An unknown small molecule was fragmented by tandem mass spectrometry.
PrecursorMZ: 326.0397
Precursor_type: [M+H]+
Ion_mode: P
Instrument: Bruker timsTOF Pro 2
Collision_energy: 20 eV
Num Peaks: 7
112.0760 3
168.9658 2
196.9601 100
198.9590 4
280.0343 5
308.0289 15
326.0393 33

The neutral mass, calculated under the [M+H]+ assumption, is 326.0397 - 1.0073 = 325.0324 Da.
Allowing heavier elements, C14H16BrNO3 fits at +3.3 ppm (RDBE 7).
Interpretation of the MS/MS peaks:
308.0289 C14H15BrNO2+, loss of water (H2O)
280.0343 C13H15BrNO+, loss of formic acid (or H2O + CO) (CH2O2)
196.9601 C8H6BrO+, loss of C6H11NO2
Cleaved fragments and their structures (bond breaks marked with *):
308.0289 *C(=O)C1CCCN(C(=O)c2cc(Br)ccc2C)C1
280.0343 *C1CCCN(C(=O)c2cc(Br)ccc2C)C1
196.9601 *C(=O)c1cc(Br)ccc1C
Identified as Cc1ccc(Br)cc1C(=O)N1CCCC(C(=O)O)C1 (molecular formula C14H16BrNO3).
